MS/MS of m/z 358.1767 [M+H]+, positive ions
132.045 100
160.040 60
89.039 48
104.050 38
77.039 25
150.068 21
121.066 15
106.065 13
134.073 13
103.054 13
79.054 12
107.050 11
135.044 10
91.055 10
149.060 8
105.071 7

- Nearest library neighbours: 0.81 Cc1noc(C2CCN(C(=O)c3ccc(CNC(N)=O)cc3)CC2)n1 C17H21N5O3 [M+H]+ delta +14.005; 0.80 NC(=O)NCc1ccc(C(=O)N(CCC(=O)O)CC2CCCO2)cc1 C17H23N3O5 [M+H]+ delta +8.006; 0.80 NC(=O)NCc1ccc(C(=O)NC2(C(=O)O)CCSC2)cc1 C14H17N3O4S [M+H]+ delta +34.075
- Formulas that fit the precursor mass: C19H23N3O4 (+1.6 ppm), C14H29FNO6P (-6.2 ppm), C19H26ClF2NO (+6.5 ppm); 55 CHNOPSFCl formulas within 10 ppm
- So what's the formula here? C19H23N3O4
- Which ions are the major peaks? 160.040 C9H6NO2+; 132.045 C8H6NO+; 121.066 C8H9O+; 106.065 C7H8N+; 104.050 C7H6N+; 103.054 C8H7+; 89.039 C7H5+; 77.039 C6H5+
- Can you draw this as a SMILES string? COc1ccc(CCNC(=O)c2ccc(CNC(N)=O)cc2)cc1OC
- Which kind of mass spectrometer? Bruker timsTOF Pro 2
- CE: 60 eV
- CCS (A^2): 174.6
